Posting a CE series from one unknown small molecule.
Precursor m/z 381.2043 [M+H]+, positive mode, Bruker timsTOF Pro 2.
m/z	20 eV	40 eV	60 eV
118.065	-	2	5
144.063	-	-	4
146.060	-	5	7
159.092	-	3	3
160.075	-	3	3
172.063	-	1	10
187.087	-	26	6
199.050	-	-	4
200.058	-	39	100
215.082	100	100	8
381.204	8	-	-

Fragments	215.082 C12H11N2O2+; 187.087 C11H11N2O+
Formula	C20H24N6O2
Smiles	COc1ccccc1-c1nn(C)cc1C(=O)N1CCC(Cn2cncn2)CC1
